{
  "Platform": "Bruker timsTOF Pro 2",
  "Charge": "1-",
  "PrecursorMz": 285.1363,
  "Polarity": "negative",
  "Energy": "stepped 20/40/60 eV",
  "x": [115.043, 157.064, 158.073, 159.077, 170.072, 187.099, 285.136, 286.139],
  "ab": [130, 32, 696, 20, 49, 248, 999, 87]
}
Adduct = [M-H]-
Formula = C15H18N4O2
Precursor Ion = C15H17N4O2-
Fragments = 187.099 C10H11N4-; 170.072 C10H8N3-; 158.073 C9H8N3-
Smiles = c1ccccc1-c1n[nH]c(CCNC(=O)C2CCCO2)n1
